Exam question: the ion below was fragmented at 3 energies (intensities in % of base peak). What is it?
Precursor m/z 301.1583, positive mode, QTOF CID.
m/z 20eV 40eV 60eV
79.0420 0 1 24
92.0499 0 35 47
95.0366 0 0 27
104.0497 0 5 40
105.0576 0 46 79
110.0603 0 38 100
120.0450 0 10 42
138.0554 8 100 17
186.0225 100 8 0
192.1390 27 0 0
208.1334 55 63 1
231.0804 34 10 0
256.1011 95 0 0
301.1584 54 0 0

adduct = [M+H]+
fragments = 256.1011 C12H18NO3S+; 231.0804 C9H15N2O3S+; 192.1390 C12H18NO+; 186.0225 C7H8NO3S+; 120.0450 C7H6NO+; 105.0576 C7H7N+; 104.0497 C7H6N+; 92.0499 C6H6N+
formula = C14H24N2O3S
smiles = COc1cc(NCC(C)(C)C)ccc1S(=O)(=O)N(C)C
